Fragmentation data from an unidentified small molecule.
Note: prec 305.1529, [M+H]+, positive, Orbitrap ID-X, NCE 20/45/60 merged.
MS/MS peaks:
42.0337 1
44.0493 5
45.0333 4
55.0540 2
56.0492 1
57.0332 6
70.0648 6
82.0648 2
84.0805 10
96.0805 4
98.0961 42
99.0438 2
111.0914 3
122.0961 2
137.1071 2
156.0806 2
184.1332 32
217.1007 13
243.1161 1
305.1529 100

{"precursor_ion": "C13H25N2O4S+", "diagnostic_ions": "84.0805 = tetrahydropyridinium (piperidine type)", "formula": "C13H24N2O4S", "groups": "tertiary amine, sulfonamide, piperidine", "smiles": "O=S(=O)(NC1CCCN(CC2COCCO2)C1)C1CC1"}
